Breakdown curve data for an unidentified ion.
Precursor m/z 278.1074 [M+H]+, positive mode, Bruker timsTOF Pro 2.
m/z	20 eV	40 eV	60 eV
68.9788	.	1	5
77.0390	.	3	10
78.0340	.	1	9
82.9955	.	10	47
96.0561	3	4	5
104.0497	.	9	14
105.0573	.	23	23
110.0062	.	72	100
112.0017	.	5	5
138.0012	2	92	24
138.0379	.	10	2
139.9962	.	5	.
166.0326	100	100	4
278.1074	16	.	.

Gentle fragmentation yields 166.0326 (C8H8NOS+) as the main ion, while stronger fragmentation makes 110.0062 (C5H4NS+) the main ion.
Fragment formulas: 166.0326 C8H8NOS+; 138.0379 C7H8NS+; 138.0012 C6H4NOS+; 110.0062 C5H4NS+. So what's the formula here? C12H15N5OS. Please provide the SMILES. CCSc1ccc(C(=O)NCCc2nnc[nH]2)cn1.
